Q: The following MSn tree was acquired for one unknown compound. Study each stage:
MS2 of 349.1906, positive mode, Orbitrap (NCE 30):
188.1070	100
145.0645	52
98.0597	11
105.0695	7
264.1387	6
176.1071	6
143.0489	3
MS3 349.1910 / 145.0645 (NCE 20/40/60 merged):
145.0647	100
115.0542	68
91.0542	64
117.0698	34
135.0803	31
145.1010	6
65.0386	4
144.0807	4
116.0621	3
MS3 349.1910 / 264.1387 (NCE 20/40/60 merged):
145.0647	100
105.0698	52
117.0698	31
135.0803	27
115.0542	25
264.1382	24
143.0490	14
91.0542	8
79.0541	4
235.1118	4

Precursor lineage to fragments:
C22H25N2O2+, minus C12H16N2O gives C10H9O+
C22H25N2O2+, minus C4H7NO gives C18H18NO+
1. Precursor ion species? [M+H]+
2. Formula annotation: C22H24N2O2
3. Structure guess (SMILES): O=C(NCc1ccc(CN2CCCC2=O)cc1)c1cccc2c1CCC2
